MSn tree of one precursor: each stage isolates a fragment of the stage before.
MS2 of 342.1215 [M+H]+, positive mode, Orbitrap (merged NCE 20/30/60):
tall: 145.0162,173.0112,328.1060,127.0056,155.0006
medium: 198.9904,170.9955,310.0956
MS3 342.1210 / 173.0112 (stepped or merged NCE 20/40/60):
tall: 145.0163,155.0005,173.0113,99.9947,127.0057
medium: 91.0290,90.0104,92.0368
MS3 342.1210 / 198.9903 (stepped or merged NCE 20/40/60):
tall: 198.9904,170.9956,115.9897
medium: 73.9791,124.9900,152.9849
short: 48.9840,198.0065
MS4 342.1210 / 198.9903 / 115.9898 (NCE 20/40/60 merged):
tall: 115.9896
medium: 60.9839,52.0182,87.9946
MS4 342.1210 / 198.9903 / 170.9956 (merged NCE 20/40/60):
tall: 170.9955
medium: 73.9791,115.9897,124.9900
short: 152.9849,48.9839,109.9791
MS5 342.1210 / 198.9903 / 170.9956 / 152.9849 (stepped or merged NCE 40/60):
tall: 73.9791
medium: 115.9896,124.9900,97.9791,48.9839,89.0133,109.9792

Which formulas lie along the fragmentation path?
C15H21ClN3O4+, minus C9H15NO2 gives C6H6ClN2O2+
C15H21ClN3O4+, minus C8H17NO gives C7H4ClN2O3+, minus CO gives C6H4ClN2O2+, minus H2O gives C6H2ClN2O+
- Give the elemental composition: C15H20ClN3O4
- Output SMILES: c1(C(=O)OC)ncc(NC(=O)NCC2CCCC(C)O2)cc1Cl
